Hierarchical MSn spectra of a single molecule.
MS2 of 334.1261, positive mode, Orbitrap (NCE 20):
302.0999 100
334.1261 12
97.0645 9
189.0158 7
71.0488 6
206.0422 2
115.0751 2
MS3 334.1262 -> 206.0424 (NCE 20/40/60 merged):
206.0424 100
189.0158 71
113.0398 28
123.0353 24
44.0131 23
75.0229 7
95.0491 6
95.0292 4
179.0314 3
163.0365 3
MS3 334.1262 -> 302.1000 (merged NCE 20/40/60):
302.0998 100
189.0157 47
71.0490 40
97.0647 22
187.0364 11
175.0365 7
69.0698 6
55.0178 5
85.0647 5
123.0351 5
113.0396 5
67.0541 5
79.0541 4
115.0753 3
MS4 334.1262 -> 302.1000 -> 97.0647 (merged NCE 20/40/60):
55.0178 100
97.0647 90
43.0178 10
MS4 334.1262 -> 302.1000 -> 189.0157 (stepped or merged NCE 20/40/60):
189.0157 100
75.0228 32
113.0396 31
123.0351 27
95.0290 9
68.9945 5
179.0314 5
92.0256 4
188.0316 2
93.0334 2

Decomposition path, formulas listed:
C15H19F3NO4+ -(C7H12O2)-> C8H7F3NO2+
C15H19F3NO4+ -(CH4O)-> C14H15F3NO3+ -(C8H6F3NO2)-> C6H9O+
C15H19F3NO4+ -(CH4O)-> C14H15F3NO3+ -(C6H11NO)-> C8H4F3O2+
Question: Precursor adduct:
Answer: [M+H]+
Question: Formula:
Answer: C15H18F3NO4
Question: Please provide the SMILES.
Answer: COCC(NC(=O)c1ccc(OC(F)(F)F)cc1)C1CCCO1
Question: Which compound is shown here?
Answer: N-[2-methoxy-1-(oxolan-2-yl)ethyl]-4-(trifluoromethoxy)benzamide
